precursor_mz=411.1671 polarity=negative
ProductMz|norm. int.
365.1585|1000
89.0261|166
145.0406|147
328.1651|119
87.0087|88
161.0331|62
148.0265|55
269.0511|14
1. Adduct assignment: [M+HCOO]-
2. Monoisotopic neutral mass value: 366.1692
3. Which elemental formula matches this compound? C20H22N4O3
4. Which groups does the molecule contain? amide; alcohol; benzene ring; pyridine; pyrrolidine
5. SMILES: CCc1nnc(C2CC(O)CN2C(=O)c2cc3cc(C)ccc3nc2C)o1
6. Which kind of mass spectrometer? Bruker timsTOF Pro 2
7. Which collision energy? stepped 20/40/60 eV
8. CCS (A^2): 198.6
